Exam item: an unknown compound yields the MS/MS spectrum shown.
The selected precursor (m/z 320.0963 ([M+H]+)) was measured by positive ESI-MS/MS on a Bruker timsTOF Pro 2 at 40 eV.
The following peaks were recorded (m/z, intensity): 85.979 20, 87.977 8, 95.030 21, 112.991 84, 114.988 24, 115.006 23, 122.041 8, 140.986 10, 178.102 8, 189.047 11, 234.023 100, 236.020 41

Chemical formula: C16H15ClFN3O
Propose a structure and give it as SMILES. O=C(c1ncncc1Cl)N(c1ccc(F)cc1)C1CCCC1
